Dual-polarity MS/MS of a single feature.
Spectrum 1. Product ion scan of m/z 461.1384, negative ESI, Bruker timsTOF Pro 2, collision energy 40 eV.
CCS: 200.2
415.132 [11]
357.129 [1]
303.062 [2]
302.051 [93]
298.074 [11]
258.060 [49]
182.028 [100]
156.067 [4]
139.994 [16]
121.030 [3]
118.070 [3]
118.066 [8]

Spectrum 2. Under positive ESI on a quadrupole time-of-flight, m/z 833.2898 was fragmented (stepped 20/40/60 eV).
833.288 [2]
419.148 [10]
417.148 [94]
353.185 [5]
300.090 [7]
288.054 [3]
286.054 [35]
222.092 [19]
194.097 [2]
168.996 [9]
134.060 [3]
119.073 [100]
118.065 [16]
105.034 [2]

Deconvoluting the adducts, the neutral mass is 416.1402 from 461.1384 as [M+HCOO]-; 416.1413 from 833.2898 as [2M+H]+.
formula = C21H24N2O5S
fragments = from the [2M+H]+ precursor, 417.148 C21H25N2O5S+, 286.054 C15H12NO3S+, 168.996 C7H5O3S+, 119.073 C8H9N+, 118.065 C8H8N+
smiles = CC(C)CNC(=O)COC(=O)c1cccc(S(=O)(=O)N2CCc3ccccc32)c1
